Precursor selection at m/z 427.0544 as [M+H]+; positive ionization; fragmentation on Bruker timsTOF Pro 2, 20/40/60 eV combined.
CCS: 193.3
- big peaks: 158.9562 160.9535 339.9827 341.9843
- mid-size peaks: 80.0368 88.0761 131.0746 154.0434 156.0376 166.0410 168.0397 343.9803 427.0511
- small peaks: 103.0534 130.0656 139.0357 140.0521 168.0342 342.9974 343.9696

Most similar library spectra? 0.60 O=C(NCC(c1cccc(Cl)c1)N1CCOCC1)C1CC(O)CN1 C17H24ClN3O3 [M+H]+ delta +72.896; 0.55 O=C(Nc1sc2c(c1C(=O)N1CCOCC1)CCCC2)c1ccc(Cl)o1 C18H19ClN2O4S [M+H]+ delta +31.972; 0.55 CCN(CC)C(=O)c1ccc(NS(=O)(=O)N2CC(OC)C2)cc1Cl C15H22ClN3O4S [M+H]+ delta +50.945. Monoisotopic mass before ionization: 426.0458. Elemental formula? C17H20BrClN4O2. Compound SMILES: O=C(Cn1cc(Br)cn1)NCC(c1ccc(Cl)cc1)N1CCOCC1.
